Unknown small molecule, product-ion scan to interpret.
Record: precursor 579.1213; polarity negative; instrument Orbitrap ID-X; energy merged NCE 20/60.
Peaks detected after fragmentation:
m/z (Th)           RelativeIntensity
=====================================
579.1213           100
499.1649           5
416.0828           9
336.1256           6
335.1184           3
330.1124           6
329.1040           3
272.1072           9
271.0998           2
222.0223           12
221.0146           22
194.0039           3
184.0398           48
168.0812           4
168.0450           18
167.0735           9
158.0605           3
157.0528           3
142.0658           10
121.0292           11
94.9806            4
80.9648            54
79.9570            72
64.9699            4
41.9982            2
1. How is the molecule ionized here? [M-H]-
2. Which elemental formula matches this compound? C32H24N2O7S
3. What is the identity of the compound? DRI-C21045
4. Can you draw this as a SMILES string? O=S(=O)(O)c1cccc2cccc(NC(=O)c3ccc(-c4ccc(NC(=O)c5ccc(C(=O)OC)cc5)cc4)cc3)c12
